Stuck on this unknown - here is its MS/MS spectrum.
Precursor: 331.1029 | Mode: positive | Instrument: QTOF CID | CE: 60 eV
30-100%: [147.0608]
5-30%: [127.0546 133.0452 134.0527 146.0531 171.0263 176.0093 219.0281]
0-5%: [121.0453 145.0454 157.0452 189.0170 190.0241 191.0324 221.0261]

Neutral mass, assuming [M+H]+: 331.1029 - 1.0073 = 330.0956 Da.
Entry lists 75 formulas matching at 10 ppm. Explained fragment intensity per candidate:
C8H17ClF2N8S +0.8 ppm, 99%
C16H15FN4OS +1.7 ppm, 99%
C13H16F2N4O2S -1.8 ppm, 99%
C14H20FN2O2PS -3.3 ppm, 99%
C13H13F3N4O3 +5.0 ppm, 99%
C16H15FN4OS and C13H13F3N4O3 explain the fragments about equally well. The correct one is C16H15FN4OS (+1.7 ppm, RDBE 11).
Sub-formulas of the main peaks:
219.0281 C12H8FOS+, loss of C4H8N4
190.0241 C11H7FS+, loss of C5H9N4O
189.0170 C11H6FS+, loss of C5H10N4O
176.0093 C10H5FS+, loss of C6H11N4O
171.0263 C11H7S+, loss of C5H9FN4O
Compound: Cc1sc(C(=O)NCc2ncnn2C)cc1-c1ccc(F)cc1; Formula: C16H15FN4OS
